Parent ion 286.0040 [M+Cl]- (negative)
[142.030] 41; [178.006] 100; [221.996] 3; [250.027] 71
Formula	C12H10ClNO3
Name	ethyl 5-chloro-3-formyl-1H-indole-2-carboxylate
Smiles	CCOC(=O)c1[nH]c2ccc(Cl)cc2c1C=O
Instrument	Orbitrap ID-X, MSn scans merged into one pseudo-MS2
Collision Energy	merged NCE 15/20/40/60
